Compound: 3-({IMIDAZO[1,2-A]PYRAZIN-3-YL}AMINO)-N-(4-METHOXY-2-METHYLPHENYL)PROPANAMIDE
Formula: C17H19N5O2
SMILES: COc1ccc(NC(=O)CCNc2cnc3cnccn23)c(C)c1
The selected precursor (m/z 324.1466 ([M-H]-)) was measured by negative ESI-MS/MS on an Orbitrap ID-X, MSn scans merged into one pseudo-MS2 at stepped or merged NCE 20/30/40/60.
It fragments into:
Peak,mass/charge,RA,ion
1,148.040,100,C8H6NO2-
2,163.064,91,C9H9NO2-
3,121.053,83,
4,178.087,61,C10H12NO2-
5,324.146,39,C17H18N5O2-
6,41.003,35,C2HO-
7,120.046,29,C7H6NO-
8,136.076,24,C8H10NO-
9,92.051,15,C6H6N-
10,41.998,3,CNO-
11,161.083,2,C8H9N4-
